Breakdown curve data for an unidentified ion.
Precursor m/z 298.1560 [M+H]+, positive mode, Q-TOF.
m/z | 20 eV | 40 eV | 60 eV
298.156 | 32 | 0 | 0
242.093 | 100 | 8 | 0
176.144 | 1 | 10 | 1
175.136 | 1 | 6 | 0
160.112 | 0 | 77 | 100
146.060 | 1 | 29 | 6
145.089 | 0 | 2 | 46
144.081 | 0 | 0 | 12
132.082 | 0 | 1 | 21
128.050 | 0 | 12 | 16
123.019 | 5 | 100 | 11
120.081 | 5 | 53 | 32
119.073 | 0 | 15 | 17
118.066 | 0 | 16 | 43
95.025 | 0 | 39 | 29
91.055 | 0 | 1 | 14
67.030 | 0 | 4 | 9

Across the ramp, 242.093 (C13H12N3O2+) is the base peak at the low end and 160.112 (C11H14N+) at the high end.
FORMULA: C17H19N3O2
SMILES: CC(C)(C)c1ccc2c(c1)CCN2C(=O)c1ccc(=O)[nH]n1
NAME: 6-(5-tert-butyl-2,3-dihydro-1H-indole-1-carbonyl)-2,3-dihydropyridazin-3-one
